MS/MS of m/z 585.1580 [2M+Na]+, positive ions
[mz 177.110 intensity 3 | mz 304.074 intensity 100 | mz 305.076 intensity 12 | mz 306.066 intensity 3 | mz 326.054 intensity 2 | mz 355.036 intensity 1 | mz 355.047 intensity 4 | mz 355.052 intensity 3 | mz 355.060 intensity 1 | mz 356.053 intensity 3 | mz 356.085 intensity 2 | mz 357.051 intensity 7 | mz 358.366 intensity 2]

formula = C12H15N3O3S
instrument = Bruker timsTOF Pro 2
collision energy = 20 eV
ccs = 241.8
